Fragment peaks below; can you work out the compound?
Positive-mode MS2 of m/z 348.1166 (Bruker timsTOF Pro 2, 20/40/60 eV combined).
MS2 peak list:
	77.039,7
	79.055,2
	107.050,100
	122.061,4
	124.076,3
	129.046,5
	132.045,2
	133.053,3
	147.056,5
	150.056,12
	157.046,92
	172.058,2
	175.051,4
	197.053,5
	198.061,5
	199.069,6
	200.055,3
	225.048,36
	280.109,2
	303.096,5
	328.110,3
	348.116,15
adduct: [M+H]+
formula: C17H15F2N3O3
smiles: FC(F)Oc1ccc(Cc2noc(-c3noc4c3CCCC4)n2)cc1
